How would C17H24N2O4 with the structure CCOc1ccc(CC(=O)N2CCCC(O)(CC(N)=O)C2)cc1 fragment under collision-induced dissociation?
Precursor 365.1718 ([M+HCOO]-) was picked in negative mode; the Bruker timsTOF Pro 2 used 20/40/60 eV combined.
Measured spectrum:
large (30-100%): [231.0900 / 260.1293]
medium (5-30%): [319.1655]
CCS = 188.1
